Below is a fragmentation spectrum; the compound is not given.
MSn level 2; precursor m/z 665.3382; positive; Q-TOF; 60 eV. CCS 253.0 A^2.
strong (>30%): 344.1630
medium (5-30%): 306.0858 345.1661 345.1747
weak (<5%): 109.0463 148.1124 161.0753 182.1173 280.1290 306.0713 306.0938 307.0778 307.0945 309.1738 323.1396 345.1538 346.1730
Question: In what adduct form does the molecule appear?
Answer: [2M+Na]+
Question: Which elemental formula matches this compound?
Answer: C18H24FNO3
Question: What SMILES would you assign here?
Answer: COCCC1(C(=O)NCC2CCOC2c2ccc(F)cc2)CC1
Question: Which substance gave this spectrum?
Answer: N-{[(2R,3S)-2-(4-fluorophenyl)oxolan-3-yl]methyl}-1-(2-methoxyethyl)cyclopropane-1-carboxamide
